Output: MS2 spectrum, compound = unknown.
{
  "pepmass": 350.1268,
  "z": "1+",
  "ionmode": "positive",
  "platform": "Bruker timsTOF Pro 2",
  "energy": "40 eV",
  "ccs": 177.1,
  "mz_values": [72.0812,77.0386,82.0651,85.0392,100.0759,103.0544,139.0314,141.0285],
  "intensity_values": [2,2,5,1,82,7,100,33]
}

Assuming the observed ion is [M+H]+, M is 350.1268 - 1.0073 = 349.1195 Da.
Formula: C17H20ClN3O3, +0.6 ppm, RDBE 9 (one of 80 candidates at 10 ppm).
Fragment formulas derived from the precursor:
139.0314 C8H8Cl+, loss of C9H13N3O3
103.0544 C8H7+, loss of C9H14ClN3O3
100.0759 C5H10NO+, loss of C12H11ClN2O2; methylene-morpholinium
82.0651 C5H8N+, loss of C12H13ClN2O3
Fragment-to-structure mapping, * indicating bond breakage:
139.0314 *Cc1cccc(C)c1Cl
103.0544 *Cc1cccc(C)c1*
100.0759 *C1C(C)OCCN1*
Answer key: 2-(2-chloro-3-methylphenyl)-1-[(2R,3S)-2-methyl-3-(3-methyl-1,2,4-oxadiazol-5-yl)morpholin-4-yl]ethan-1-one (C17H20ClN3O3); SMILES Cc1noc(C2C(C)OCCN2C(=O)Cc2cccc(C)c2Cl)n1
